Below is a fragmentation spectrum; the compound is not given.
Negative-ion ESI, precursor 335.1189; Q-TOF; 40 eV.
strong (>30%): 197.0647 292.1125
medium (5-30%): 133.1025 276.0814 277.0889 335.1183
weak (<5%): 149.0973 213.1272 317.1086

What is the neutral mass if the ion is [M-H]-? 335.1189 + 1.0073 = 336.1262 Da.
66 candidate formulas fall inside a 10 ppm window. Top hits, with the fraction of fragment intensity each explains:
C15H20N4O3S +1.7 ppm, 100%
C12H21FN4O4S -1.7 ppm, 100%
C10H15F3N8O2 -2.5 ppm, 100%
C13H25N2O4PS -3.2 ppm, 100%
C12H18F2N4O5 +4.9 ppm, 100%
The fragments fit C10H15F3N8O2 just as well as C15H20N4O3S, but the true formula is C15H20N4O3S (+1.7 ppm, RDBE 8).
Diagnostic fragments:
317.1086 C15H17N4O2S-, loss of water (H2O)
292.1125 C14H18N3O2S-, loss of isocyanic acid (CHNO)
276.0814 C13H14N3O2S-, loss of C2H5NO
197.0647 C10H13O2S-, loss of C5H6N4O
133.1025 C10H13-, loss of C5H6N4O3S
Annotation: c1(NS(=O)(=O)c2ccc(C(C)(C)C)cc2)cnn(C)c1C(N)=O, C15H20N4O3S
